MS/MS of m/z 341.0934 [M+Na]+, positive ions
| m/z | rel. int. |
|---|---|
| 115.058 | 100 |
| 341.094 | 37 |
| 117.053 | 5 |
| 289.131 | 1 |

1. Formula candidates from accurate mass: C16H18N2O3S (+1.2 ppm), C11H21F3N2OS2 (-1.8 ppm), C19H14F4 (+3.2 ppm), C10H19N6O2PS (+4.4 ppm), C12H18N2O8 (-6.7 ppm); 63 CHNOPSFCl formulas within 10 ppm
2. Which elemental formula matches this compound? C16H18N2O3S
3. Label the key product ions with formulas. 115.058 C6H11S+
4. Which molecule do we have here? (thian-4-yl)methyl 3-(5-methyl-1,3,4-oxadiazol-2-yl)benzoate
5. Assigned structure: Cc1nnc(-c2cccc(C(=O)OCC3CCSCC3)c2)o1
6. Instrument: Bruker timsTOF Pro 2
7. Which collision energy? 20 eV
8. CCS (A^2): 179.6
